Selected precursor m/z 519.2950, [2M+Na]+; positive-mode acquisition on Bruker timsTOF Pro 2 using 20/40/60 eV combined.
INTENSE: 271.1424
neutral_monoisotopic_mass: 248.1525. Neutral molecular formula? C14H20N2O2. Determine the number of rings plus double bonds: 6.
